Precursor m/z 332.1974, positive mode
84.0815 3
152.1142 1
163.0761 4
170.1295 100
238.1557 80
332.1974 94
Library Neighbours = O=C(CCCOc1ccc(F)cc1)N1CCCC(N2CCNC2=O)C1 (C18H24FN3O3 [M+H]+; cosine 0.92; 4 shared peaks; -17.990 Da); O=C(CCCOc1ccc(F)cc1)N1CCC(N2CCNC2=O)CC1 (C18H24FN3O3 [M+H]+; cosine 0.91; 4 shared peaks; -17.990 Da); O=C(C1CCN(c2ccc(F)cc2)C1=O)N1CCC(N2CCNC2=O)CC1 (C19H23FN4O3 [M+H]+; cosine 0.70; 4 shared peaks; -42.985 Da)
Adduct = [M+H]+
Candidate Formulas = C9H27FN7O3P (+1.3 ppm), C18H25N3O3 (+1.6 ppm), C12H27F2N3O5 (-5.3 ppm), C14H21N9O (+9.7 ppm); 23 CHNOPSFCl formulas within 10 ppm
Formula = C18H25N3O3
Fragments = 238.1557 C12H20N3O2+; 170.1295 C8H16N3O+; 163.0761 C10H11O2+
Name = 1-[1-(4-phenoxybutanoyl)piperidin-3-yl]imidazolidin-2-one
Smiles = C1CCN(C(=O)CCCOc2ccccc2)CC1N1CCNC1=O
Instrument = Bruker timsTOF Pro 2
Collision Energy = 20 eV
Ccs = 170.3
